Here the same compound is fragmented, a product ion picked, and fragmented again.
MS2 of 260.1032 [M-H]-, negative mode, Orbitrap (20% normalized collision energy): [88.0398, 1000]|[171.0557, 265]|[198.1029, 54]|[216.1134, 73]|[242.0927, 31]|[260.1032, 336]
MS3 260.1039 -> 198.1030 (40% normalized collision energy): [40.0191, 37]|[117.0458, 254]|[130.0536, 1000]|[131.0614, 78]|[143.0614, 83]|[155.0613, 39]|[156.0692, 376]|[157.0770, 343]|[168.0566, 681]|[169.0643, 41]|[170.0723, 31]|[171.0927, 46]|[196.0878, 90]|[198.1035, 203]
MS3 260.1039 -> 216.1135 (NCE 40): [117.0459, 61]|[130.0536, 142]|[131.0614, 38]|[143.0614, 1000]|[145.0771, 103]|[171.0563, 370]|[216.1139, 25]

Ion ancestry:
C13H14N3O3- -(CH2O3)-> C12H12N3-
C13H14N3O3- -(CO2)-> C12H14N3O-
{"formula": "C13H15N3O3", "smiles": "CC(NC(=O)CCc1nc2ccccc2[nH]1)C(=O)O"}
